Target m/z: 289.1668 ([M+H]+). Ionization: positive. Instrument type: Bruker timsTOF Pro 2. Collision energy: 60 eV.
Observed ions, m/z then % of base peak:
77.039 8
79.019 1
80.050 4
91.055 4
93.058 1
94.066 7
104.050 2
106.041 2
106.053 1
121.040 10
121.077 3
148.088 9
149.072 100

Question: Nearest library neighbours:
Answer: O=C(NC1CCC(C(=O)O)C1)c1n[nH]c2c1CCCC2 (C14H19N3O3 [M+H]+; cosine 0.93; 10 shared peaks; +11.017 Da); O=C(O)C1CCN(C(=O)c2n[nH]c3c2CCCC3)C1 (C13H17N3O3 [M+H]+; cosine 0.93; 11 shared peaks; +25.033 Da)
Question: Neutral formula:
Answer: C15H20N4O2
Question: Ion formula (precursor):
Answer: C15H21N4O2+
Question: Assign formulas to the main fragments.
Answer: 149.072 C8H9N2O+; 148.088 C8H10N3+; 121.040 C6H5N2O+; 94.066 C6H8N+; 80.050 C5H6N+
Question: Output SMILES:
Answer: O=C(c1[nH]nc2c1CCCC2)N1CCN(C2CC2)C(=O)C1
